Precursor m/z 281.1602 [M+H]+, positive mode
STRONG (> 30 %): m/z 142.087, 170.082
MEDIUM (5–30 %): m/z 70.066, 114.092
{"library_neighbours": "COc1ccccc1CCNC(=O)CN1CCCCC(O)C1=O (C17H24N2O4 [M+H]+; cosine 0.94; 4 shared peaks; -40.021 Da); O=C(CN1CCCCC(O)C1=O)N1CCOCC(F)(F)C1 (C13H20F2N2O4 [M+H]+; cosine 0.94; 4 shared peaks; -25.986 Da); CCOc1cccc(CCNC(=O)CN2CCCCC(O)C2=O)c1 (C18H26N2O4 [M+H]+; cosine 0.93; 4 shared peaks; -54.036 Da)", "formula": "C13H20N4O3", "fragments": "170.082 C8H12NO3+, 142.087 C7H12NO2+, 114.092 C6H12NO+, 70.066 C4H8N+", "smiles": "CN(C(=O)CN1CCCCC(O)C1=O)c1ccn(C)n1", "name": "2-(3-hydroxy-2-oxoazepan-1-yl)-N-methyl-N-(1-methyl-1H-pyrazol-3-yl)acetamide", "instrument": "Bruker timsTOF Pro 2", "collision_energy": "20/40/60 eV combined", "ccs": "158.9"}
